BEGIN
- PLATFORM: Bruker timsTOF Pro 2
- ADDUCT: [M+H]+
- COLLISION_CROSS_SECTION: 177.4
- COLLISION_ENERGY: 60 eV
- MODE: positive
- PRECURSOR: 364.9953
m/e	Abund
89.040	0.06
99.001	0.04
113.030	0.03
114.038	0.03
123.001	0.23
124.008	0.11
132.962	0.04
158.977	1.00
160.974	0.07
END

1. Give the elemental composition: C13H14Cl2N2O2S2
2. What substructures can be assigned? sulfonamide, benzene ring, thiazole, aryl chloride
3. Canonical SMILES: Cc1cnc(CCNS(=O)(=O)Cc2cc(Cl)cc(Cl)c2)s1
